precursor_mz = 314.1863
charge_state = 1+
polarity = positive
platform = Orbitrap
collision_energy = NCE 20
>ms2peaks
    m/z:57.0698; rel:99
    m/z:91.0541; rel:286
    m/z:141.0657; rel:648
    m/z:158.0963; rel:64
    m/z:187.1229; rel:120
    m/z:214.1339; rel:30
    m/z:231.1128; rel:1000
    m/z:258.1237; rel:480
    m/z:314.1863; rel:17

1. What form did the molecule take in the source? [M+H]+
2. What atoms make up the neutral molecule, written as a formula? C18H23N3O2
3. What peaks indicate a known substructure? 91.0541 = benzyl/tropylium; 57.0698 = butyl cation
4. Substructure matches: tertiary amine, nitrile, carbamate, benzene ring, piperazine, pyrrolidine
5. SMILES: CC(C)(C)OC(=O)N1CC2CC1C(C#N)N2Cc1ccccc1
